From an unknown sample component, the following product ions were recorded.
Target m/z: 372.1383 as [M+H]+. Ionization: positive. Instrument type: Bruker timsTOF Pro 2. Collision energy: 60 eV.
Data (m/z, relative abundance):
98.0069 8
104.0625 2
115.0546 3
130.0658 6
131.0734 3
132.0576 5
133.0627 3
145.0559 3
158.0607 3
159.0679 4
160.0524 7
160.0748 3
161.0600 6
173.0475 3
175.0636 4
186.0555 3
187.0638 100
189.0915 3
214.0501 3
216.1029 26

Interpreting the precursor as [M+H]+ gives M = 372.1383 - 1.0073, i.e. 371.1310 Da.
96 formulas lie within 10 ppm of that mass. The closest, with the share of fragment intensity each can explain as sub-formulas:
C12H21N9OS2 -0.1 ppm, 100%
C19H21N3O3S +1.8 ppm, 100%
C14H16F3N7O2 -2.0 ppm, 100%
C15H20F2N5O2P -3.4 ppm, 100%
C14H22ClN7OS +4.1 ppm, 100%
Coverage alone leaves C19H21N3O3S and C12H21N9OS2 tied. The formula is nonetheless C19H21N3O3S (+1.8 ppm, RDBE 11).
The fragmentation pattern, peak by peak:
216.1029 C13H14NO2+, loss of C6H8N2OS
214.0501 C12H8NO3+, loss of C7H14N2S
187.0638 C11H9NO2+, loss of C8H13N2OS
186.0555 C11H8NO2+, loss of C8H14N2OS
175.0636 C10H9NO2+, loss of C9H13N2OS
160.0748 C10H10NO+, loss of C9H12N2O2S
159.0679 C10H9NO+, loss of C9H13N2O2S
130.0658 C9H8N+, loss of C10H14N2O3S
98.0069 C4H4NS+, loss of C15H18N2O3
Fragment-to-structure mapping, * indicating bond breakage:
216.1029 *c1cc2c(OCC)cc3c(c2[nH]1)OC(C)C3
214.0501 *Oc1cc2c(c3[nH]c(C(*)=O)cc13)OC(C)C2
187.0638 *Oc1cc2c(c3[nH]c(*)cc13)OC(C)C2
186.0555 *Oc1cc2c(c3[nH]c(*)cc13)OC(C)C2
Result: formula C19H21N3O3S, SMILES CCOc1cc2c(c3[nH]c(C(=O)N(C)Cc4cscn4)cc13)OC(C)C2
